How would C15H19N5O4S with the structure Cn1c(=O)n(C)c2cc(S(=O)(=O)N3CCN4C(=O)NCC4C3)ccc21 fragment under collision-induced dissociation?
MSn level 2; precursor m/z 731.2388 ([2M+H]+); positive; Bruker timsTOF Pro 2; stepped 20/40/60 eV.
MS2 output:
- Large (> 30 %): 161.0717 / 366.1233
- Medium (5–30 %): 140.0828
- Small (≤ 5 %): 162.0703
